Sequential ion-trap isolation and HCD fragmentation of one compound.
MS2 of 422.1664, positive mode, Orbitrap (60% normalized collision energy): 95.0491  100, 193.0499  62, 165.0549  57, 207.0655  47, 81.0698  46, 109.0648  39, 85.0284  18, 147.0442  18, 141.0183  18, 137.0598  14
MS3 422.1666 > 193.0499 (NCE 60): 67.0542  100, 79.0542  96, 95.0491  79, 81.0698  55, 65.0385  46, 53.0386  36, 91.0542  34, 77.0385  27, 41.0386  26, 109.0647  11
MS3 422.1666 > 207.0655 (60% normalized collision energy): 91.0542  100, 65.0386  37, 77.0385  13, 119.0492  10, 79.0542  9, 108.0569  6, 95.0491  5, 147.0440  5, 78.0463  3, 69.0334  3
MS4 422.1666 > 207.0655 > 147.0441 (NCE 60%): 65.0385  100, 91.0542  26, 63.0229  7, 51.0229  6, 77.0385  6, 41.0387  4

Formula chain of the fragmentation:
C17H28NO11+ -(C7H19NO7)-> C10H9O4+
C17H28NO11+ -(C6H17NO7)-> C11H11O4+ -(C2H4O2)-> C9H7O2+
Adduct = [M+NH4]+
Formula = C17H24O11
Class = Prenol lipids / Terpene glycosides
Smiles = COC(=O)C1=COC(OC2OC(CO)C(O)C(O)C2O)C2C(C)CC(=O)C12O
Name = Hastatoside
